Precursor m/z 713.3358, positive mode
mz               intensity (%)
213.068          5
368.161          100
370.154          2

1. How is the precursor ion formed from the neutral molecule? [2M+Na]+
2. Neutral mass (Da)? 345.1722
3. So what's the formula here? C15H27N3O4S
4. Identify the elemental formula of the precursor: C30H54N6NaO8S2+
5. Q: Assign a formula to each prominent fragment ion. 368.161 C15H27N3NaO4S+
6. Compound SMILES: S1(=O)(=O)CCCN1C1CCN(C(=O)NCC2(COC)CCC2)C1
7. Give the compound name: 3-(1,1-dioxo-1lambda6,2-thiazolidin-2-yl)-N-{[1-(methoxymethyl)cyclobutyl]methyl}pyrrolidine-1-carboxamide
8. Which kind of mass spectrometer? Bruker timsTOF Pro 2
9. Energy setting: 60 eV
10. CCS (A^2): 257.5
